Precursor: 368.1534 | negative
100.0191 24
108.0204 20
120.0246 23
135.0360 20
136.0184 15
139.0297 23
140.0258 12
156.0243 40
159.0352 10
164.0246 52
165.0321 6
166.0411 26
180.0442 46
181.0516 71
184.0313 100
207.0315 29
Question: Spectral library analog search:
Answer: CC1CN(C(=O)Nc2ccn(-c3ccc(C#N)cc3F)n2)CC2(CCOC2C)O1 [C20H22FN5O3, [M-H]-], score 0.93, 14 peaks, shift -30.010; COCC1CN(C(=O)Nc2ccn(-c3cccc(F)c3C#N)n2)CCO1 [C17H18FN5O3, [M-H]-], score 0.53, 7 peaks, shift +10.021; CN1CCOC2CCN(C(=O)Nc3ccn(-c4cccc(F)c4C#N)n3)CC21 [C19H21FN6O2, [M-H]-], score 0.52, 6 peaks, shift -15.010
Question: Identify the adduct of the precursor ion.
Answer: [M-H]-
Question: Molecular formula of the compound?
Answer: C19H20FN5O2
Question: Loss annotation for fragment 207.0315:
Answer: C8H16FNO
Question: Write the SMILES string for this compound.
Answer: CC1(C2CC2)CN(C(=O)Nc2ccn(-c3ccc(C#N)cc3F)n2)CCO1
Question: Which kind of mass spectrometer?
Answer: Bruker timsTOF Pro 2
Question: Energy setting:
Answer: 60 eV
Question: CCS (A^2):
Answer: 196.7
